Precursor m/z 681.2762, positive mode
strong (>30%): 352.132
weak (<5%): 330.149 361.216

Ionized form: [2M+Na]+
Give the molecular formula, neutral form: C19H20FNO3
What's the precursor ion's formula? C38H40F2N2NaO6+
Which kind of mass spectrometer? Bruker timsTOF Pro 2
Energy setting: 40 eV
Collision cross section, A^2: 241.7
